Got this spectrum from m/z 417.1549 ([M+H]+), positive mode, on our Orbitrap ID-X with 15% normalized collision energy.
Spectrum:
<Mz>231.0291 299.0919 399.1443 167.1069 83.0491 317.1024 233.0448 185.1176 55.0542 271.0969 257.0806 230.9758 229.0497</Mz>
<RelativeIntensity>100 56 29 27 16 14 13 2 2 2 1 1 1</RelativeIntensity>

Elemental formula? C22H24O8. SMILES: CC=C(C)C(=O)OC(COc1c2occc2c(OC)c2ccc(=O)oc12)C(C)(C)O.
